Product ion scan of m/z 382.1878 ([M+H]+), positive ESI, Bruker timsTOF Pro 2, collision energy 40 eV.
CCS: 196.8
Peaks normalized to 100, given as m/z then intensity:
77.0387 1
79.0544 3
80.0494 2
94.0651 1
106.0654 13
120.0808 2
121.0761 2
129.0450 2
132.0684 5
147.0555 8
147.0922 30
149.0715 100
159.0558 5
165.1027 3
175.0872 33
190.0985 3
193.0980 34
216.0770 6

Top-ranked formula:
C20H23N5O3
Note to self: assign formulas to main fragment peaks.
193.0980 C10H13N2O2+; 175.0872 C10H11N2O+; 149.0715 C8H9N2O+
Can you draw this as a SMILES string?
CC1Cc2c(nn(C)c2C(=O)N(C)Cc2nc3ccccc3c(=O)[nH]2)C(C)O1
